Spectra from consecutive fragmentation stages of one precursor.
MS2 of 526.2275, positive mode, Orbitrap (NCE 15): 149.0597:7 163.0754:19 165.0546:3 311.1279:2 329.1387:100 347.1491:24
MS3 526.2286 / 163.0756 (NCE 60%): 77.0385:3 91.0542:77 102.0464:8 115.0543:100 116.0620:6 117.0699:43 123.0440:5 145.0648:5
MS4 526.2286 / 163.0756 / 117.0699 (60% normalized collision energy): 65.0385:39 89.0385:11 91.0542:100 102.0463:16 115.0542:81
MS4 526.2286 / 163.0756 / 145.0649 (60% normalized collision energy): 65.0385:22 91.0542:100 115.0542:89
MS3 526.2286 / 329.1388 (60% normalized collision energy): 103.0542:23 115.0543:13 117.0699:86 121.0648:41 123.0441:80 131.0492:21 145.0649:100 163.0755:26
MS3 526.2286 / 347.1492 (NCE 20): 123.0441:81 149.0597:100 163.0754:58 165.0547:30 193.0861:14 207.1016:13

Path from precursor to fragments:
C25H36NO11+, minus C15H25NO9 gives C10H11O2+, minus CH2O2 gives C9H9+
C25H36NO11+, minus C15H25NO9 gives C10H11O2+, minus H2O gives C10H9O+
C25H36NO11+, minus C6H15NO6 gives C19H21O5+
C25H36NO11+, minus C6H13NO5 gives C19H23O6+
1. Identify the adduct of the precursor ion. [M+NH4]+
2. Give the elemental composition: C25H32O11
3. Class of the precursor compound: Phenylpropanoids and polyketides > Diarylheptanoids > Linear diarylheptanoids
4. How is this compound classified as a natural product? Shikimates and Phenylpropanoids > Diarylheptanoids
5. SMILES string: Oc1ccc(CCC(CC(=O)CCc2ccc(O)c(O)c2)OC2OC(CO)C(O)C(O)C2O)cc1O
6. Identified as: Hirsutanonol5-O-glucoside
